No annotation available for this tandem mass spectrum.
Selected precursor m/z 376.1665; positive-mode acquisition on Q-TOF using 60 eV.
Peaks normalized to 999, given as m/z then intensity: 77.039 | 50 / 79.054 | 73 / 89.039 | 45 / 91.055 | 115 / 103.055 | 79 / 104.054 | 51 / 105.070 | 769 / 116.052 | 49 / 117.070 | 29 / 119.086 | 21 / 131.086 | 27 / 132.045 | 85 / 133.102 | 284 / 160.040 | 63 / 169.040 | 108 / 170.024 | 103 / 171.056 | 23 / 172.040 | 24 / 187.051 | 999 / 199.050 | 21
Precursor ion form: [M+H]+. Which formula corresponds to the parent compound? C22H21N3O3. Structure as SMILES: CCc1ccc(C(C)NC(=O)Cn2cnc3c(oc4ccccc43)c2=O)cc1.
